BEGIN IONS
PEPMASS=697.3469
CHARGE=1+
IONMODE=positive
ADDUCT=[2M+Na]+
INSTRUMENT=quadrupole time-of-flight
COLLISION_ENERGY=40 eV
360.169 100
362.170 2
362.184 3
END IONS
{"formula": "C20H23N3O2", "precursor_ion": "C40H46N6NaO4+", "fragments": "360.169 C20H23N3NaO2+"}
